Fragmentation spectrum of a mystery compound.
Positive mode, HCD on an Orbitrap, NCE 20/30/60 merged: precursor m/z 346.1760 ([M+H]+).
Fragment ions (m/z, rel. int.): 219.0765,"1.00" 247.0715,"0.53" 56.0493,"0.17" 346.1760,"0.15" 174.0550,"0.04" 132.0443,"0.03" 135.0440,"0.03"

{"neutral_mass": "345.1689", "precursor_ion": "C18H24N3O4+", "fragments": "247.0715 C12H11N2O4+; 219.0765 C11H11N2O3+; 174.0550 C10H8NO2+; 56.0493 C3H6N+", "formula": "C18H23N3O4", "rdbe": "9", "groups": "amide, urea, benzene ring, piperidine", "smiles": "CC1CCN(C(=O)CN2CCN(c3ccc4c(c3)OCO4)C2=O)CC1"}
